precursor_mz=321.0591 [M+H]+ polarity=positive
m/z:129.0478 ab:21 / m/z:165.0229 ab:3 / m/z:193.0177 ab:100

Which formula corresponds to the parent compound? C12H12N6OS2. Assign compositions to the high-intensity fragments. 193.0177 C7H5N4OS+; 129.0478 C5H9N2S+. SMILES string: Cc1nc(NC(=O)CSc2ncnc3nc[nH]c23)sc1C. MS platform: Orbitrap ID-X. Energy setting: NCE 20.
